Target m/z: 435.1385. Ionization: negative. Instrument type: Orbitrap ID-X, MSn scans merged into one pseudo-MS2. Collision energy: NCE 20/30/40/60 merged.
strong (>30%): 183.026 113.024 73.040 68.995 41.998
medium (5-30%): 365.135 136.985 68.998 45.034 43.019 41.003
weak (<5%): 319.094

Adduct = [M-H]-
Neutral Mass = 436.1457
Candidate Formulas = C18H23F3N2O7 (+0.1 ppm), C14H20ClF3N10O (-1.0 ppm), C22H26FO6P (+1.5 ppm); 120 CHNOPSFCl formulas within 5 ppm
Formula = C18H23F3N2O7
Groups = ester; alcohol; methoxy; urea; benzene ring; trifluoromethyl
Smiles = CCOC(=O)C1C(c2cc(OC)c(OC)c(OC)c2)NC(=O)N(C)C1(O)C(F)(F)F
